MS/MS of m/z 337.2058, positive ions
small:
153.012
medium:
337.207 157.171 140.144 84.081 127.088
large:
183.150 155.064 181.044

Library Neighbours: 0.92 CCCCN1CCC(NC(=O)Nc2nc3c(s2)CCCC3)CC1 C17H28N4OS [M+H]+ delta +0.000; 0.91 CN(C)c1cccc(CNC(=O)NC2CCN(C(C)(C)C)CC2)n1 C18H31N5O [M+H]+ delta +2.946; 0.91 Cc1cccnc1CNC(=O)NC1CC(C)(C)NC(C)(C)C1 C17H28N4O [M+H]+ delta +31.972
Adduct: [M+H]+
Candidate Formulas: C17H28N4OS (+0.4 ppm), C16H30ClFN2O2 (+1.6 ppm), C16H32O5S (+4.4 ppm), C18H29N2O2P (+5.5 ppm), C12H26ClFN8 (+9.6 ppm); 23 CHNOPSFCl formulas within 10 ppm
Formula: C17H28N4OS
Rdbe: 6
Groups: tertiary amine, urea, piperidine, thiazole
Smiles: CC(C)CN1CCC(NC(=O)Nc2nc3c(s2)CCCC3)CC1
Instrument: Bruker timsTOF Pro 2
Collision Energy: stepped 20/40/60 eV
Ccs: 188.8
